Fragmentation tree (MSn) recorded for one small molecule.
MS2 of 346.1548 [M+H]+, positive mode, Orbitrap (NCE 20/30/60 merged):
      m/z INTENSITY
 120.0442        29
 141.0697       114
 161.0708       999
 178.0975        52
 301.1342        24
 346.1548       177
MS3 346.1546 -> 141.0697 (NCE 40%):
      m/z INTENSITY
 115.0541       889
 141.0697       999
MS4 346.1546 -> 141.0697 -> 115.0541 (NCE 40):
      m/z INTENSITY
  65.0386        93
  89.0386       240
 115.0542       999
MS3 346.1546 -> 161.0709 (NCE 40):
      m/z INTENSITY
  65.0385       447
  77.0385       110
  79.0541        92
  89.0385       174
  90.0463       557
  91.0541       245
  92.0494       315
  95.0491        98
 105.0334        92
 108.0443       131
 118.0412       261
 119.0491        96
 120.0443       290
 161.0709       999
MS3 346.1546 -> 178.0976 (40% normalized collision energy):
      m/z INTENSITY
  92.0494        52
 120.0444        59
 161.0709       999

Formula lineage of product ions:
C21H20N3O2+ -(C10H11N3O2)-> C11H9+ -(C2H2)-> C9H7+
C21H20N3O2+ -(C12H11NO)-> C9H9N2O+
C21H20N3O2+ -(C12H8O)-> C9H12N3O+
{"formula": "C21H19N3O2", "smiles": "Cn1nc(CNC(=O)Cc2cccc3ccccc23)cc1-c1ccco1"}
